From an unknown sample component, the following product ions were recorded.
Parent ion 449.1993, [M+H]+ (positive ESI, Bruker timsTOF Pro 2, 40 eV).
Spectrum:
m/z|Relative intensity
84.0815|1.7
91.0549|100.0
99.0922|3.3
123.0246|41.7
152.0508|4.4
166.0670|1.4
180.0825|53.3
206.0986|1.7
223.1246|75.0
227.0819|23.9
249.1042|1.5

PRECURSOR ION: C25H26FN4O3+
FRAGMENTS: 223.1246 C12H16FN2O+; 180.0825 C10H11FNO+; 123.0246 C7H4FO+
FORMULA: C25H25FN4O3
GROUPS: amide, urea, benzene ring, pyridine, aryl fluoride
SMILES: O=C(Nc1cccn(Cc2ccccc2)c1=O)N1CCCN(C(=O)c2ccccc2F)CC1
